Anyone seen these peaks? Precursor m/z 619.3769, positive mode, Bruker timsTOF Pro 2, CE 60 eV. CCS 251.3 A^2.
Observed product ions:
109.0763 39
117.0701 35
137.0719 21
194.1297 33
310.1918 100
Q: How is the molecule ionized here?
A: [2M+H]+
Q: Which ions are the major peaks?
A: 310.1918 C19H24N3O+; 117.0701 C9H9+; 109.0763 C6H9N2+
Q: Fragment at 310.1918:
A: C19H24N3O+
Q: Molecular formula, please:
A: C19H23N3O
Q: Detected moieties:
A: amide; benzene ring; pyrazole
Q: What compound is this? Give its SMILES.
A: Cc1n[nH]c(C)c1CC(=O)N(C1CC1)C1CCc2ccccc21
Q: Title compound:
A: N-cyclopropyl-N-(2,3-dihydro-1H-inden-1-yl)-2-(3,5-dimethyl-1H-pyrazol-4-yl)acetamide
